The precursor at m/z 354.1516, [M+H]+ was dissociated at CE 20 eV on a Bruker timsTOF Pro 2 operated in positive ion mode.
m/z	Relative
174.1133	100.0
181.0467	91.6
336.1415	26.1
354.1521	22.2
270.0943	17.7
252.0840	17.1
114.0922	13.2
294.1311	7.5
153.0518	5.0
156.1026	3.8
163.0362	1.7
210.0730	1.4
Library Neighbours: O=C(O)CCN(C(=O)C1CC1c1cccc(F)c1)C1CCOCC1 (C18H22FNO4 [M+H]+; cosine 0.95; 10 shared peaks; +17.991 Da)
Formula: C18H21F2NO4
Smiles: O=C(O)CCN(C(=O)C1CC1c1ccc(F)c(F)c1)C1CCOCC1
Name: 3-{1-[2-(3,4-difluorophenyl)cyclopropyl]-N-(oxan-4-yl)formamido}propanoic acid
